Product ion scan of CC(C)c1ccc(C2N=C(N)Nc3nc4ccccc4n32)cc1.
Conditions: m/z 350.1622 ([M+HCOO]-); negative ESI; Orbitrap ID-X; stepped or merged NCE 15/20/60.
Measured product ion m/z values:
132.056 865 (C7H6N3-) | 157.051 318 (C8H5N4-) | 262.134 39 (C17H16N3-) | 304.157 999
